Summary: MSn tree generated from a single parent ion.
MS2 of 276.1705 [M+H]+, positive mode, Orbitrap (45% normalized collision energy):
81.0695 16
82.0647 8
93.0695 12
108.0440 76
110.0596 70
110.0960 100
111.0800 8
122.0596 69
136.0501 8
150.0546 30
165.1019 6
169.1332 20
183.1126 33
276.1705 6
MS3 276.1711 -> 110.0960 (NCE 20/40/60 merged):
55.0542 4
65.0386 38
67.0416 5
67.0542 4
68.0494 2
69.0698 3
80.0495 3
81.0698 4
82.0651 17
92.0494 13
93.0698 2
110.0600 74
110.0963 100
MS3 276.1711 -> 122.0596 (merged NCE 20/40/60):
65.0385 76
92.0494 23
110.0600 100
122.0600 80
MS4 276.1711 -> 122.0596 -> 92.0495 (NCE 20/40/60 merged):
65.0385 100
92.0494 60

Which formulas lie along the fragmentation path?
C15H22N3O2+ -(C8H10N2O2)-> C7H12N+
C15H22N3O2+ -(C8H14N2O)-> C7H8NO+ -(CH2O)-> C6H6N+
{"formula": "C15H21N3O2", "smiles": "O=C(COCc1ccccn1)NC12CCCC1NCC2"}
